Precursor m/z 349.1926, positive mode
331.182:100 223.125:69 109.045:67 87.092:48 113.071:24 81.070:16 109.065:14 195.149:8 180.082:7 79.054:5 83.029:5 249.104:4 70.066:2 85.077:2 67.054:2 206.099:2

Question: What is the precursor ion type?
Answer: [M+H]+
Question: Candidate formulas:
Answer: C19H25FN2O3 (+1.2 ppm), C17H30FO4P (-3.6 ppm), C18H30ClFO3 (-4.1 ppm), C15H21FN8O (+8.9 ppm); 40 CHNOPSFCl formulas within 10 ppm
Question: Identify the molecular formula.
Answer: C19H25FN2O3
Question: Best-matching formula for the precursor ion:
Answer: C19H26FN2O3+
Question: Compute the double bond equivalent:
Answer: 8
Question: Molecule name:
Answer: 1-{4-[2-(3-fluorophenyl)acetyl]piperazin-1-yl}-2-(1-hydroxycyclopentyl)ethan-1-one
Question: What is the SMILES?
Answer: C1CCC(O)(CC(=O)N2CCN(C(=O)Cc3cccc(F)c3)CC2)C1
Question: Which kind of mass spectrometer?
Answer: Bruker timsTOF Pro 2
Question: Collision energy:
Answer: stepped 20/40/60 eV
Question: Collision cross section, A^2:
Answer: 181.8
